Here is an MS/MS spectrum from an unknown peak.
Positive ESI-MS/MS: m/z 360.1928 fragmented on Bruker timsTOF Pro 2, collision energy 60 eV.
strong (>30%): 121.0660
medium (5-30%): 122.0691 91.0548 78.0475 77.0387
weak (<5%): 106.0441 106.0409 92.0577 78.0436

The [M+H]+ assignment implies a neutral mass of 360.1928 - 1.0073 = 359.1855 Da.
Of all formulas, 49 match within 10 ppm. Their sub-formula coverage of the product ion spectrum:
C16H26FN3O5 -0.3 ppm, 100%
C12H25N9O2S +0.9 ppm, 100%
C19H25N3O4 +2.8 ppm, 98%
C16H29N3O4S -6.6 ppm, 100%
C12H22FN9O3 +7.1 ppm, 100%
Rather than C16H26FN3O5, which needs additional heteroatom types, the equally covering C19H25N3O4 is selected (+2.8 ppm, RDBE 9).
Top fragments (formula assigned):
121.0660 C8H9O+, loss of C11H17N3O3; methoxybenzyl
91.0548 C7H7+, loss of C12H19N3O4; benzyl/tropylium
78.0475 C6H6+, loss of C13H20N3O4
77.0387 C6H5+, loss of C13H21N3O4; phenyl
Fragments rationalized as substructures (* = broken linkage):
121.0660 *Cc1ccc(OC)cc1
91.0548 *Cc1ccc(*)cc1
78.0475 *c1ccc(*)cc1
77.0387 *c1ccc(*)cc1
Structure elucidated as c1(COCC(=O)NC2CC(Cn3cccn3)CC2O)ccc(OC)cc1; its formula is C19H25N3O4.
Record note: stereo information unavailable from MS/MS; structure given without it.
